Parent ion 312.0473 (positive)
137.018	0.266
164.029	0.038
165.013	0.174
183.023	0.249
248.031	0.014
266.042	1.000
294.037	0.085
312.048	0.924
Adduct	[M+H]+
Formula	C12H13N3O3S2
Groups	carboxylic acid, amide, thioether, imidazole, thiazole
Smiles	O=C(Cc1cn2ccsc2n1)NC1(C(=O)O)CCSC1
Instrument	Bruker timsTOF Pro 2
Collision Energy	20 eV
Ccs	169.6
